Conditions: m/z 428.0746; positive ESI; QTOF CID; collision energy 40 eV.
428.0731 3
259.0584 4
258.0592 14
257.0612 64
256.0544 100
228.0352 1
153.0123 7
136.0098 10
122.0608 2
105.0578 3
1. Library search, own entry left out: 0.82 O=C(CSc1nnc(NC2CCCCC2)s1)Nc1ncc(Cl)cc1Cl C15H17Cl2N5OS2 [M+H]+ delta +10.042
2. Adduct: [M+H]+
3. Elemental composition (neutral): C20H17N3O4S2
4. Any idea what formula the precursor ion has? C20H18N3O4S2+
5. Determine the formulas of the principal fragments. 258.0592 C14H12NO2S+; 256.0544 C13H10N3OS+; 153.0123 C6H5N2OS+; 136.0098 C6H4N2S+
6. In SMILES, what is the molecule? c1cc(S(=O)(=O)N(C)c2ccc(Oc3ncnc4ccsc34)cc2)ccc1OC
